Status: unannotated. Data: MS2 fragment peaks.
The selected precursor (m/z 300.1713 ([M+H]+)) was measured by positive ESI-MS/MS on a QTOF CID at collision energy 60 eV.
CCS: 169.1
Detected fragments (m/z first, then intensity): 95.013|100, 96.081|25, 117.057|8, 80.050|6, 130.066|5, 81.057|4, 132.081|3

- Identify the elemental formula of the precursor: C17H22N3O2+
- Assign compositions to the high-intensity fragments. 130.066 C9H8N+; 117.057 C8H7N+; 96.081 C6H10N+; 95.013 C5H3O2+; 81.057 C5H7N+; 80.050 C5H6N+
- What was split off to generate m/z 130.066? C8H14N2O2
- What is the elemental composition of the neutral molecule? C17H21N3O2
- Give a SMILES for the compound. CN(CC1CCN(C)C1c1cccnc1)C(=O)c1ccoc1
